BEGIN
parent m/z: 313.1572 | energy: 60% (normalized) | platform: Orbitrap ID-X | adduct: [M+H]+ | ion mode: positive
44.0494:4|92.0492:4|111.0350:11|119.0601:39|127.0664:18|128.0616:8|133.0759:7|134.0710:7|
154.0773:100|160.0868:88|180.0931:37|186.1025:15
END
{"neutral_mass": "312.1499", "precursor_ion": "C16H18FN6+", "fragments": "186.1025 C11H12N3+; 180.0931 C9H11FN3+; 160.0868 C9H10N3+; 154.0773 C7H9FN3+; 133.0759 C8H9N2+; 128.0616 C5H7FN3+; 119.0601 C7H7N2+; 111.0350 C5H4FN2+", "formula": "C16H17FN6", "rdbe": "11", "groups": "benzene ring; piperazine; imidazole; pyrimidine; aryl fluoride", "smiles": "Cc1ncnc(N2CCN(c3nc4ccccc4[nH]3)CC2)c1F"}
